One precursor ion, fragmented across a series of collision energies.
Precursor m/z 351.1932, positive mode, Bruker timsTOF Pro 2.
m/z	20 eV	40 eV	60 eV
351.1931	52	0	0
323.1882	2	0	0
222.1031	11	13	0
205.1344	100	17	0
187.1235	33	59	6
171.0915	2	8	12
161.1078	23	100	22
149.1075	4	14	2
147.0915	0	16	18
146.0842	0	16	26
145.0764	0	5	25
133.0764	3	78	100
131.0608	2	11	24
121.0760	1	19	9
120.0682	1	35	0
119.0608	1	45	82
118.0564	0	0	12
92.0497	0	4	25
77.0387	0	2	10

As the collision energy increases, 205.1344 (C12H17N2O+) gives way to 133.0764 (C8H9N2+) as the dominant ion.
Q: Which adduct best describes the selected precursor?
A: [M+H]+
Q: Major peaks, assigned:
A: 205.1344 C12H17N2O+, 187.1235 C12H15N2+, 171.0915 C11H11N2+, 161.1078 C10H13N2+, 149.1075 C9H13N2+, 147.0915 C9H11N2+, 146.0842 C9H10N2+, 145.0764 C9H9N2+
Q: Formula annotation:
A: C19H22N6O
Q: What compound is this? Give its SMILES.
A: OC1CCN(c2ccccc2NCc2nnnn2-c2ccccc2)CC1
